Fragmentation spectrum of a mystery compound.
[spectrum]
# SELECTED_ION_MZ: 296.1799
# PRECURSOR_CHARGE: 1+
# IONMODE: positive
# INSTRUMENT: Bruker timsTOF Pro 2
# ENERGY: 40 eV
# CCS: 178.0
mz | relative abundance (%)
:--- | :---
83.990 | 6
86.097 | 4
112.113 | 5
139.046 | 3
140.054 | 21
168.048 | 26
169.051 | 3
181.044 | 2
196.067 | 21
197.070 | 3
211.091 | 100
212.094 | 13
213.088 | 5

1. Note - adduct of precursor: [M+H]+
2. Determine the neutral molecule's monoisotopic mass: 295.1718
3. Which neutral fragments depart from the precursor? C5H11N (piperidine) to 211.091
4. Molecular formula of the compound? C15H25N3OS
5. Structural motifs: amide; tertiary amine; piperidine; thiazole
6. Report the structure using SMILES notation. CC(C)(C)c1ncc(C(=O)NCCN2CCCCC2)s1
